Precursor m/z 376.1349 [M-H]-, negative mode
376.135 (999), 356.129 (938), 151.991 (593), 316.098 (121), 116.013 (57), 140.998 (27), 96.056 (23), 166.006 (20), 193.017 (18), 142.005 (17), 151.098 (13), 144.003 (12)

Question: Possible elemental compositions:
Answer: C18H21ClFN5O (+0.8 ppm), C18H20F5NO2 (+2.0 ppm), C14H29ClFNO5S (-4.6 ppm), C15H31Cl2FNO2P (-8.4 ppm), C9H25Cl2N9O3 (-9.5 ppm); 100 CHNOPSFCl formulas within 10 ppm
Question: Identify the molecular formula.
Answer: C18H21ClFN5O
Question: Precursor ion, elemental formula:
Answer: C18H20ClFN5O-
Question: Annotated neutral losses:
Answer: FH (hydrogen fluoride) to 356.129
Question: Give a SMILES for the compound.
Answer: O=C(CN1CCCC(c2nncn2C2CC2)C1)Nc1cc(Cl)ccc1F
Question: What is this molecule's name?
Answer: N-(5-chloro-2-fluorophenyl)-2-[3-(4-cyclopropyl-4H-1,2,4-triazol-3-yl)piperidin-1-yl]acetamide
Question: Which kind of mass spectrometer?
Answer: Bruker timsTOF Pro 2
Question: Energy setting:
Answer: 20/40/60 eV combined
Question: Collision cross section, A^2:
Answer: 185.9
